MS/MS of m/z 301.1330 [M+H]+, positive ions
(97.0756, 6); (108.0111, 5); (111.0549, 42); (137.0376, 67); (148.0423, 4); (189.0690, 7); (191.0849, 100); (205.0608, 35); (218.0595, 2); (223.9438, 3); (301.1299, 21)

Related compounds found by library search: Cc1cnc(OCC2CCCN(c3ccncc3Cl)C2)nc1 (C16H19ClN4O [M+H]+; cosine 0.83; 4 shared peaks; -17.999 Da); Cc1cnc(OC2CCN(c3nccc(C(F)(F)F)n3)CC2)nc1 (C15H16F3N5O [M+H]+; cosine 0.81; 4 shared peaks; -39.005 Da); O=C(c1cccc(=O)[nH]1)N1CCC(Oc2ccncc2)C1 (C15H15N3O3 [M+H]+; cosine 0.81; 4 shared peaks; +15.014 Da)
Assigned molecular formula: C12H20N4O3S
Candidate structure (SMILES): Cc1cnc(OC2CCN(S(=O)(=O)N(C)C)CC2)nc1
Which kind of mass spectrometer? Orbitrap ID-X
Which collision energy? 20% (normalized)
